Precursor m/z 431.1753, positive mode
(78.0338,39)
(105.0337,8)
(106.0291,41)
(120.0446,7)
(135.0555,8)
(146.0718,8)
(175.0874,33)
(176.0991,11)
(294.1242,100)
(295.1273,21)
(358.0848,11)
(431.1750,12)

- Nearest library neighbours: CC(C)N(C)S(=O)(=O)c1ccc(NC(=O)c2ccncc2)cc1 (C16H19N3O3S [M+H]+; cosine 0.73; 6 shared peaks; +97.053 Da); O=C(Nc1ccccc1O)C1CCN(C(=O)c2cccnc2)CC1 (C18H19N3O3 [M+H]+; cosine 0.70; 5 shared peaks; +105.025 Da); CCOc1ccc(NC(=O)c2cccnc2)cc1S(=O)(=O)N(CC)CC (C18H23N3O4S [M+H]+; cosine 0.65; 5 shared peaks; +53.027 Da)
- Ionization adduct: [M+H]+
- Molecular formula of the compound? C21H26N4O4S
- Which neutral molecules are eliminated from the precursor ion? C4H11N (diethylamine) to 358.0848
- Fingerprint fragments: 105.0337 = benzoyl
- Connectivity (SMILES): O=C(c1ccc(S(=O)(=O)NC2CCN(C(=O)c3ccccn3)C2)cc1)N(CC)CC
- What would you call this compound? N,N-diethyl-4-{[1-(pyridine-2-carbonyl)pyrrolidin-3-yl]sulfamoyl}benzamide
- Which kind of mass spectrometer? Bruker timsTOF Pro 2
- Which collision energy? 40 eV
- Collision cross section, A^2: 195.5
